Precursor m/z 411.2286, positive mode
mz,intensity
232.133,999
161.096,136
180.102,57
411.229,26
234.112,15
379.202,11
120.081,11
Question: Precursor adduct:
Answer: [M+H]+
Question: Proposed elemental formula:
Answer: C24H30N2O4
Question: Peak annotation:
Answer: 232.133 C14H18NO2+, 180.102 C10H14NO2+, 161.096 C11H13O+
Question: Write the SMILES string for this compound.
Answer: COC(=O)C(Cc1ccccc1)NC(=O)CCNC(=O)c1ccc(C(C)(C)C)cc1
Question: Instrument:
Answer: Orbitrap ID-X
Question: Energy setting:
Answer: 20% (normalized)
